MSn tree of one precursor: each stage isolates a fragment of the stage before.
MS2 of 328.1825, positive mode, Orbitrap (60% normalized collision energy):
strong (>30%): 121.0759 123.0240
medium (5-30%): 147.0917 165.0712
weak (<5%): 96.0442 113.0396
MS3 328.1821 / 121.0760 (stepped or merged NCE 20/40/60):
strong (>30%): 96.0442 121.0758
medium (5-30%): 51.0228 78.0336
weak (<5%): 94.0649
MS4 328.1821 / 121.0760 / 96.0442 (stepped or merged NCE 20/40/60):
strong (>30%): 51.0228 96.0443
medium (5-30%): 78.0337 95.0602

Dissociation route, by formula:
C19H23FN3O+, minus C12H14FNO gives C7H9N2+
Selected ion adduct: [M+H]+. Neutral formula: C19H22FN3O. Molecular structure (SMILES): O=C(CCCN1CCN(c2ccccn2)CC1)c1ccc(F)cc1. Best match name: Azaperone.
